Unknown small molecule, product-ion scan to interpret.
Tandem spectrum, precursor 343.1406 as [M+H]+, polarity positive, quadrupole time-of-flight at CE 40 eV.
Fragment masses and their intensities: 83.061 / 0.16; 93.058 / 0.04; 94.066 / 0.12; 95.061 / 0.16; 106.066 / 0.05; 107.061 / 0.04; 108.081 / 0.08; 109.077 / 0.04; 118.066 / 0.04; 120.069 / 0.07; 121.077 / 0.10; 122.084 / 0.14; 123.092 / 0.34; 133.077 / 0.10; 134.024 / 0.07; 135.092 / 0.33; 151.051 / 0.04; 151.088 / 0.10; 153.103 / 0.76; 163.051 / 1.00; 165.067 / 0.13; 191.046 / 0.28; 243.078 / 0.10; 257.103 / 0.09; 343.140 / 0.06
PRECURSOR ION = C17H19N4O4+
FORMULA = C17H18N4O4
RDBE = 11
GROUPS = amide; benzene ring; pyrazole
SMILES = c1(C2OCCC2C(=O)Nc2ccc3oc(=O)n(C)c3c2)ccnn1C
